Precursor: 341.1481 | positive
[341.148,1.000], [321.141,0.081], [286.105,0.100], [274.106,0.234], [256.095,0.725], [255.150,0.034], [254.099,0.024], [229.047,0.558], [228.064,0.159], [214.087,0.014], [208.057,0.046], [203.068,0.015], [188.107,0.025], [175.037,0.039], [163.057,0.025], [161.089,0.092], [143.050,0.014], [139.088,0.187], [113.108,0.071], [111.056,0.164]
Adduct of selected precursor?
[M+H]+
Molecular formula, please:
C17H19F3N2O2
Formula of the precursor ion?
C17H20F3N2O2+
Neutral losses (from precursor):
FH (hydrogen fluoride) to 321.141
Molecular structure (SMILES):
CCN(CC(C)C#N)C(=O)C1CC1c1ccccc1OC(F)(F)F
Instrument:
Bruker timsTOF Pro 2
Which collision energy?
20 eV
CCS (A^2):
171.7
